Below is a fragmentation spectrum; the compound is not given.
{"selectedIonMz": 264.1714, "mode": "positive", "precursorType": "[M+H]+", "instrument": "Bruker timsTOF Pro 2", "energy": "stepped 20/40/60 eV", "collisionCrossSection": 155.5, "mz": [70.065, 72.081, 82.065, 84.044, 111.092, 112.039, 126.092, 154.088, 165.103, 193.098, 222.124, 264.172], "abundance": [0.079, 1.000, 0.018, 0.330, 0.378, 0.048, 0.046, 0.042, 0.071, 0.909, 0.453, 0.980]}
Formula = C14H21N3O2
Groups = amide; lactam; nitrile
Smiles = CC(C)N1CC(C(=O)N(CCC#N)C2CC2)CC1=O
